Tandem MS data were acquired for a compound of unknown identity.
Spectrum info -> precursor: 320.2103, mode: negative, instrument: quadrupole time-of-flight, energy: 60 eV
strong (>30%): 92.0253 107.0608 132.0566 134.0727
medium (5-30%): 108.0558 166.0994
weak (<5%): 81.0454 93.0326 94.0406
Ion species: [M-H]-. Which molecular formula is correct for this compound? C16H27N5O2. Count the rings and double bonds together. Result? 6. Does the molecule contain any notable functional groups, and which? amide; methoxy; tertiary amine; piperazine; pyrrolidine; imidazole. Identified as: 3-[(4R)-2-(1H-imidazol-2-yl)-4-methoxypyrrolidin-1-yl]-1-(4-methylpiperazin-1-yl)propan-1-one. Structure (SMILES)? COC1CC(c2ncc[nH]2)N(CCC(=O)N2CCN(C)CC2)C1.
